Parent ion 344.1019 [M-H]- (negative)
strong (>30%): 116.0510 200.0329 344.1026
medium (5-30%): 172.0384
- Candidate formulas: C18H14F3N3O (+0.8 ppm), C14H26Cl2FNOS (-1.3 ppm), C15H16ClN7O (-3.8 ppm), C8H15F4N9S (-4.5 ppm), C14H21FN3O2PS (+4.5 ppm); 78 CHNOPSFCl formulas within 10 ppm
- What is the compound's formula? C18H14F3N3O
- Anyone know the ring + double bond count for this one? 12
- What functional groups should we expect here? amide, benzene ring, pyrazole, trifluoromethyl
- What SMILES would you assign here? O=C(NCc1cccc(C(F)(F)F)c1)c1ccccc1-n1cccn1
- Which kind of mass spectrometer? Bruker timsTOF Pro 2
- Energy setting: 20/40/60 eV combined
- CCS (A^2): 177.5
